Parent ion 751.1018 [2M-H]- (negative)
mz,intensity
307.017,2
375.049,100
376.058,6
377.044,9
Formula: C17H16N2O4S2
Instrument: Bruker timsTOF Pro 2
Collision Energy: 40 eV
Ccs: 259.9
